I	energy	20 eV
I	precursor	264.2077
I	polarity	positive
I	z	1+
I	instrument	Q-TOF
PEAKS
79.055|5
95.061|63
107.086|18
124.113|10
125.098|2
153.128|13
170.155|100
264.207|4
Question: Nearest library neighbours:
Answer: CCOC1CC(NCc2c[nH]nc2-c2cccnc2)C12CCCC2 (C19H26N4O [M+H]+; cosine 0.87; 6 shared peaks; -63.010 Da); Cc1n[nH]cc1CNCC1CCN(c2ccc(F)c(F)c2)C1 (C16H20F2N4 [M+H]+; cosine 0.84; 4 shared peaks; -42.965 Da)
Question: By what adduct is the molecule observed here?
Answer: [M+H]+
Question: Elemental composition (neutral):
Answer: C15H25N3O
Question: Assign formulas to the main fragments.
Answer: 170.155 C10H20NO+; 153.128 C10H17O+; 124.113 C8H14N+; 107.086 C8H11+; 95.061 C5H7N2+; 79.055 C6H7+
Question: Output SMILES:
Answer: CCOC1CC(NCc2c[nH]nc2C)C12CCCC2
Question: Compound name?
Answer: 3-ethoxy-N-[(3-methyl-1H-pyrazol-4-yl)methyl]spiro[3.4]octan-1-amine
